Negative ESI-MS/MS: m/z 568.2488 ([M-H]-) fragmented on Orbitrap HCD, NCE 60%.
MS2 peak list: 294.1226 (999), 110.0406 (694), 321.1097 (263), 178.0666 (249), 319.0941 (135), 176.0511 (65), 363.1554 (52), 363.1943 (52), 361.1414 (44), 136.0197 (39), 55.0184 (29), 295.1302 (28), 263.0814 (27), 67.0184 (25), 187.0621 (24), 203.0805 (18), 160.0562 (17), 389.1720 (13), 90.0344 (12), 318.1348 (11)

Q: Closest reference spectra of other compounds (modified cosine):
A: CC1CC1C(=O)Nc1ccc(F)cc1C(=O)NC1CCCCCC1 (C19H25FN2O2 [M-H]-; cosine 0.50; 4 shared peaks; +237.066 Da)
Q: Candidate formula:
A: C31H32FN7O3
Q: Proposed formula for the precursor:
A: C31H31FN7O3-
Q: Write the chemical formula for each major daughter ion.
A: 363.1943 C20H23N6O-; 361.1414 C19H17N6O2-; 321.1097 C16H13N6O2-; 319.0941 C16H11N6O2-; 110.0406 C6H5FN-
Q: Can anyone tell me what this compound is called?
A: CDK9-IN-8
Q: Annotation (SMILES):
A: CN(C)C(=O)c1cc2cnc(Nc3ccc(NC(=O)C4(C(=O)Nc5ccc(F)cc5)CC4)cc3)nc2n1C1CCCC1
